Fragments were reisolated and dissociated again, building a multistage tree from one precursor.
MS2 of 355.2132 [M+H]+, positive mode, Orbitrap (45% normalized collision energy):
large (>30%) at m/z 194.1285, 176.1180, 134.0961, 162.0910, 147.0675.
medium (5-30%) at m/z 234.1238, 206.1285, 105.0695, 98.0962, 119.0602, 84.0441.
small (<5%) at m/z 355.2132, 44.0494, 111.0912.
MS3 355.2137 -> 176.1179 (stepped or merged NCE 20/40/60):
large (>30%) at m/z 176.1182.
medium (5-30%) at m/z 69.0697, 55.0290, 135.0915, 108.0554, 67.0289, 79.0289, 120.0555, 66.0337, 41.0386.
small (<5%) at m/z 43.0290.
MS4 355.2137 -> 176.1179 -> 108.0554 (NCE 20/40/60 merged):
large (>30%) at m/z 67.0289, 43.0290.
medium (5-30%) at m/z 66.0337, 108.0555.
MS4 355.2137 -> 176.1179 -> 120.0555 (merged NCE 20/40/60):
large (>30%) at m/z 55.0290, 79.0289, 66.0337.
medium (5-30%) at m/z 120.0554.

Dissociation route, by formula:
C20H27N4O2+ -(C10H13NO2)-> C10H14N3+ -(C5H8)-> C5H6N3+
C20H27N4O2+ -(C10H13NO2)-> C10H14N3+ -(C4H8)-> C6H6N3+
1. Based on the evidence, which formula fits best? C20H26N4O2
2. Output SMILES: c1ccc(C)cc1N(C)C(=O)Cn1c(N2CCCCC2)nc(C)cc1=O
3. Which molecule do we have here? N-METHYL-2-[4-METHYL-6-OXO-2-(PIPERIDIN-1-YL)-1,6-DIHYDROPYRIMIDIN-1-YL]-N-(3-METHYLPHENYL)ACETAMIDE
